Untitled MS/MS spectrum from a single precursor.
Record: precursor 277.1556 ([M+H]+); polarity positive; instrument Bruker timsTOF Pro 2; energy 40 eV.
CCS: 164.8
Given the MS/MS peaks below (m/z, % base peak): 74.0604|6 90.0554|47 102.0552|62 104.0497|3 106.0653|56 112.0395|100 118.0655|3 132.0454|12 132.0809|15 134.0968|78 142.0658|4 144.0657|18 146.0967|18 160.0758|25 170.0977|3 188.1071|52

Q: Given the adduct [M+H]+, what is the neutral mass? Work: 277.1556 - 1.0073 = 276.1483 Da.
At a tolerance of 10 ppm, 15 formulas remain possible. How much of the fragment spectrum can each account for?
C15H20N2O3 +3.4 ppm, 100%
C13H17FN6 -5.6 ppm, 51%
C9H21N6O2P +7.1 ppm, 94%
C8H17FN8O2 +9.0 ppm, 99%
C15H20N2O3 was retained as the molecular formula: +3.4 ppm, RDBE 7, best fragment agreement.
Consistent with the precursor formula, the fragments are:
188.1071 C12H14NO+, loss of C3H7NO2
134.0968 C9H12N+, loss of C6H9NO3
112.0395 C5H6NO2+, loss of C10H15NO
106.0653 C7H8N+, loss of C8H13NO3
102.0552 C4H8NO2+, loss of C11H13NO
Answer: 2-methoxy-N-[3-oxo-3-(1,2,3,4-tetrahydroquinolin-1-yl)propyl]acetamide; C15H20N2O3; COCC(=O)NCCC(=O)N1CCCc2ccccc21
